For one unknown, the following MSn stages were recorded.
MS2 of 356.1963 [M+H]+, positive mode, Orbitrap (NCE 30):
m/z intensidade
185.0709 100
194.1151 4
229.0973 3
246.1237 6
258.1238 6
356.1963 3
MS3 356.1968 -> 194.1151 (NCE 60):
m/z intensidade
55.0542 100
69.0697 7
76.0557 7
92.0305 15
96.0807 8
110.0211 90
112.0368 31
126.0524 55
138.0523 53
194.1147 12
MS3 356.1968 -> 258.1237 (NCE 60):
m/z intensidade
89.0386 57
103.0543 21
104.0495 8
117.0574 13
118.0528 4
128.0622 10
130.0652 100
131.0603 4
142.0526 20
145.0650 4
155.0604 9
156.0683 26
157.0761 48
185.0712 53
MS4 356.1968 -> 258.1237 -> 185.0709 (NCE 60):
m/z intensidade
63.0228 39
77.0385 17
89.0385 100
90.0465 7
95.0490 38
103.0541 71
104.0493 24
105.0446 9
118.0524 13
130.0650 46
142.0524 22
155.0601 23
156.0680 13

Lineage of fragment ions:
C20H26N3O3+ -(C6H10O)-> C14H16N3O2+ -(C3H7NO)-> C11H9N2O+
FORMULA: C20H25N3O3
SMILES: Cc1cc(C(=O)N2CCOC3(CCOCC3)CC2)ccc1-n1cccn1
